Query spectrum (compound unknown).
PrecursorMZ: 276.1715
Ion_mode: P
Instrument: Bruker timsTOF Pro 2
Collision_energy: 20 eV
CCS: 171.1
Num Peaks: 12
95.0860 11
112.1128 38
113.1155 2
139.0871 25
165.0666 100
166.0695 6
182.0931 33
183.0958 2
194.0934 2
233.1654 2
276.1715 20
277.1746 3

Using [M+H]+, the arithmetic 276.1715 - 1.0073 gives 275.1642 Da for M.
Only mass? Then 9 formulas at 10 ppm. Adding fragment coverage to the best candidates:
C8H21N9S +0.6 ppm, 82%
C15H21N3O2 +3.1 ppm, 94%
C10H22ClN7 +6.2 ppm, 82%
The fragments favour C15H21N3O2 (+3.1 ppm; RDBE 7).
Explaining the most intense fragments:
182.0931 C8H12N3O2+, loss of C7H10
165.0666 C8H9N2O2+, loss of C7H13N
139.0871 C7H11N2O+, loss of C8H11NO
112.1128 C7H14N+, loss of C8H8N2O2
95.0860 C7H11+, loss of C8H11N3O2
So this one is 3-({[1,1'-bi(cyclopropane)]-1-yl}methyl)-1-[4-(methoxymethyl)pyridin-2-yl]urea, C15H21N3O2, with SMILES COCc1ccnc(NC(=O)NCC2(C3CC3)CC2)c1.
